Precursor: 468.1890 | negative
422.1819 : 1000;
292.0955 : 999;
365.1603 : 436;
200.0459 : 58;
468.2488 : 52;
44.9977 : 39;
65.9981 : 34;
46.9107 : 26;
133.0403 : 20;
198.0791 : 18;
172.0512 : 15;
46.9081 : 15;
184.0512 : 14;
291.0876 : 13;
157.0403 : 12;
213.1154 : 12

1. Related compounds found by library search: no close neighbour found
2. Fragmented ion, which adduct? [M+HCOO]-
3. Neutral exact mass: 423.1907
4. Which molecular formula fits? C22H25N5O4
5. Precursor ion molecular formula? C23H26N5O6-
6. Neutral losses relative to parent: CH2O2 (formic acid from the adduct) to 422.1819
7. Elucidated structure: CNC(=O)Nc1cc(Oc2cncc(C)c2)c(-c2ccc(OCC(C)(C)O)nc2)cn1
8. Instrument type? Orbitrap ID-X
9. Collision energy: NCE 15/20/60 merged
